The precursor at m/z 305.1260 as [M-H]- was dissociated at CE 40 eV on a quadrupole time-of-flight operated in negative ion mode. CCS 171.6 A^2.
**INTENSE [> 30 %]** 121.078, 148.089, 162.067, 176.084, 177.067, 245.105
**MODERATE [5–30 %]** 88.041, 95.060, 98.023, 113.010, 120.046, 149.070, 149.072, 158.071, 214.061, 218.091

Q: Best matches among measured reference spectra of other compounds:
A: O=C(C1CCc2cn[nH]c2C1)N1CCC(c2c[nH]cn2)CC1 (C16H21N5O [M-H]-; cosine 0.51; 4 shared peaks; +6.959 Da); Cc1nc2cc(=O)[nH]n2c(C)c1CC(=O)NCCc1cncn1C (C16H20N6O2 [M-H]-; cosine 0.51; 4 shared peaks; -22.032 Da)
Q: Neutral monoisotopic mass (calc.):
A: 306.1328
Q: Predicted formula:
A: C14H18N4O4
Q: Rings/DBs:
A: 8
Q: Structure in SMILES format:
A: C(C)(NC(=O)Cc1c(C)nc2cc(=O)[nH]n2c1C)C(=O)OC
